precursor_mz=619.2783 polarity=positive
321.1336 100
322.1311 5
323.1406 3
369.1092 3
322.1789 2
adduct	[2M+Na]+
formula	C16H18N4O2
instrument	Bruker timsTOF Pro 2
collision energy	20 eV
ccs	233.6
